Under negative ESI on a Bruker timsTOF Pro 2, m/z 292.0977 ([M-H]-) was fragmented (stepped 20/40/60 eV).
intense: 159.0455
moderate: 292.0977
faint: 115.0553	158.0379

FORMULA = C18H15NO3
FRAGMENTS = 159.0455 C10H7O2-, 115.0553 C9H7-
RDBE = 12
SMILES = Cc1ccc(NC(=O)c2cc(=O)c3cc(C)ccc3o2)cc1
